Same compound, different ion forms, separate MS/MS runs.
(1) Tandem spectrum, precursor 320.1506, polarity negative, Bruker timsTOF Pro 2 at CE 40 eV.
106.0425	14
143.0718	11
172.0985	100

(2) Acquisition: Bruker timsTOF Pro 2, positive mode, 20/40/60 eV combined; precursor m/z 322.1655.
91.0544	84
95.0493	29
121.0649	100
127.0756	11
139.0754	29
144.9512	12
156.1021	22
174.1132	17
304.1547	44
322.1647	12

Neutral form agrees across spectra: 321.1579 from 320.1506 as [M-H]-, 321.1582 from 322.1655 as [M+H]+.
Question: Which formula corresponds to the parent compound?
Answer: C17H23NO5
Question: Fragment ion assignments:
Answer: from the [M+H]+ precursor, 304.1547 C17H22NO4+; 139.0754 C8H11O2+; 121.0649 C8H9O+; 95.0493 C6H7O+; 91.0544 C7H7+
Question: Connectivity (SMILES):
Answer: COc1ccccc1CC(=O)NCC(C(=O)O)C1CCOCC1
